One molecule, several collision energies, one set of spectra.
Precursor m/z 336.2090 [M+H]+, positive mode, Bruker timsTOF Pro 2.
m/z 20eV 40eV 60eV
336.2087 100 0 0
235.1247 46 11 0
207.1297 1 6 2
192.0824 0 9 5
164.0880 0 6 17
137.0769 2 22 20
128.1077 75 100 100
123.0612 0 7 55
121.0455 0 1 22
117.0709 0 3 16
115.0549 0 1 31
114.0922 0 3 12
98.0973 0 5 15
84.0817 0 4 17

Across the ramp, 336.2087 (C18H27FN3O2+) is the base peak at the low end and 128.1077 (C7H14NO+) at the high end.
Question: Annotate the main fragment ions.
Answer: 235.1247 C13H16FN2O+; 164.0880 C10H11FN+; 128.1077 C7H14NO+; 123.0612 C8H8F+; 121.0455 C8H6F+; 114.0922 C6H12NO+; 98.0973 C6H12N+; 84.0817 C5H10N+
Question: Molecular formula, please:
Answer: C18H26FN3O2
Question: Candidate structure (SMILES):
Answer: Cc1cc(F)ccc1C1C(=O)NCCN1CCN1CCOC(C)C1
Question: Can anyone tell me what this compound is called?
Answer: 3-(4-fluoro-2-methylphenyl)-4-[2-(2-methylmorpholin-4-yl)ethyl]piperazin-2-one
